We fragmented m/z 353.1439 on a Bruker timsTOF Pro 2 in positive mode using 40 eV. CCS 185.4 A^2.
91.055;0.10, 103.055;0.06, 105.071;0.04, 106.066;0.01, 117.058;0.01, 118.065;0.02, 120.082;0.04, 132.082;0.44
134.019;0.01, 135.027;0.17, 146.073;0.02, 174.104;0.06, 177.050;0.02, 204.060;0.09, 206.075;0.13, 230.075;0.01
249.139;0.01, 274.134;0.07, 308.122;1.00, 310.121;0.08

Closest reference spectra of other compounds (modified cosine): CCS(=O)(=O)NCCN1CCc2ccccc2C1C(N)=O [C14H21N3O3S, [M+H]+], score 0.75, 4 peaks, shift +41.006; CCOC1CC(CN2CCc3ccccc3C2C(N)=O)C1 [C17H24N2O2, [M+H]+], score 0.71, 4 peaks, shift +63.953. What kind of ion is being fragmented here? [M+H]+. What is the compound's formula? C19H20N4OS. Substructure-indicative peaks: 91.055 = benzyl/tropylium. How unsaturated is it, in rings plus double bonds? 12. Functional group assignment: amide, thioether, benzene ring. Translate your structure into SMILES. CCc1ccc(-c2nnc(SC(Cc3ccccc3)C(N)=O)[nH]2)cc1.
